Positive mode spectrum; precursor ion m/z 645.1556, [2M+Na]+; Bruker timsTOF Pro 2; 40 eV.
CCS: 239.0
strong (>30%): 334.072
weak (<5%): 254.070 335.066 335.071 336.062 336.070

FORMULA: C14H17NO5S
SMILES: CCS(=O)(=O)c1cccc(C(=O)NC2CC(C(=O)O)C2)c1
NAME: (1s,3s)-3-[3-(ethanesulfonyl)benzamido]cyclobutane-1-carboxylic acid
